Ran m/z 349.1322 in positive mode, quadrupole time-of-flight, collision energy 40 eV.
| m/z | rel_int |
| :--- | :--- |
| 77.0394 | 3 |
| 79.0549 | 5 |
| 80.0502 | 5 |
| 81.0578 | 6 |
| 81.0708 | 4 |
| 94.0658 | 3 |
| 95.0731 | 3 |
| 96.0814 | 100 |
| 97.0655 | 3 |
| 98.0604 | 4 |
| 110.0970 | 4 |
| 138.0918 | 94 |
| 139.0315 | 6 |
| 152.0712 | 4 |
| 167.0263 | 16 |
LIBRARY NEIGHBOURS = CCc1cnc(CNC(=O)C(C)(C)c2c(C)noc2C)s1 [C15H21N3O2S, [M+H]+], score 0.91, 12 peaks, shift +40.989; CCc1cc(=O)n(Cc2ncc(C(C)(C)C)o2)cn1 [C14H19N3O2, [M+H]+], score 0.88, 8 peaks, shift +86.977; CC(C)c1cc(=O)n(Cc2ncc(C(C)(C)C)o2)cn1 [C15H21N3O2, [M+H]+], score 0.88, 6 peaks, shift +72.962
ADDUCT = [M+H]+
FORMULA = C18H21ClN2O3
DIAGNOSTIC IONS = 77.0394 = phenyl
SMILES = Cc1noc(C)c1C(C)(C)NC(=O)C1COc2ccc(Cl)cc2C1
NAME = 6-chloro-N-[2-(3,5-dimethyl-1,2-oxazol-4-yl)propan-2-yl]-3,4-dihydro-2H-1-benzopyran-3-carboxamide
